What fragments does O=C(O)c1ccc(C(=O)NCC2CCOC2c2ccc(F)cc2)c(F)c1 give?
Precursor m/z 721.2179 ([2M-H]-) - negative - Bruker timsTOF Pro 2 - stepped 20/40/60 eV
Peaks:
(360.1055, 100.0) C19H16F2NO4- | (316.1159, 21.1) C18H16F2NO2- | (296.1095, 15.8) C18H15FNO2- | (117.0222, 9.8) C7H3NO- | (266.0998, 5.6) | (95.0294, 3.3) C6H4F-
